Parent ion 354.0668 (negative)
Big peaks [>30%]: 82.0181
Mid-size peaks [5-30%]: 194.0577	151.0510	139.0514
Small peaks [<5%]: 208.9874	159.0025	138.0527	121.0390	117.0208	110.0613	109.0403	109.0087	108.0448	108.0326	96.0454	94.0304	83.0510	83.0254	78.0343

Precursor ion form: [M-H]-
Neutral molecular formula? C15H15ClFN3O4
Precursor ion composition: C15H14ClFN3O4-
functional_groups: amide, methoxy, benzene ring, pyrazole, aryl fluoride, aryl chloride
Structure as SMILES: COc1cc(Cl)c(F)c(C(=O)NC2COCC2Oc2cn[nH]c2)c1
MS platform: Bruker timsTOF Pro 2
Collision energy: 40 eV
CCS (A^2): 174.8
